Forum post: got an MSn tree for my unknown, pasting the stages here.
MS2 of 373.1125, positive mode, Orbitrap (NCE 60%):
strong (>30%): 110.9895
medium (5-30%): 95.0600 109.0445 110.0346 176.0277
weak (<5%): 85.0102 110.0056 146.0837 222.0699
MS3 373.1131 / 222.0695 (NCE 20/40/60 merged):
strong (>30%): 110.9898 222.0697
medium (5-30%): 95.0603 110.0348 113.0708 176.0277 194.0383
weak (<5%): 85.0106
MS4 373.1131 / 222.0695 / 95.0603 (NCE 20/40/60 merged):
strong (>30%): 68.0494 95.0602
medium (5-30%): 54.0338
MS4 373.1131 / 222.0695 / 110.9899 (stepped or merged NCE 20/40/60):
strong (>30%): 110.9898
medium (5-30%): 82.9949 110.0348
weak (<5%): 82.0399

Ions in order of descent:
C18H18FN4O2S+, minus C8H6FNO gives C10H12N3OS+, minus C5H5NOS gives C5H7N2+
ADDUCT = [M+H]+
FORMULA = C18H17FN4O2S
SMILES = O=C(NCc1cccc(F)c1)N1CCC(c2noc(-c3cccs3)n2)C1
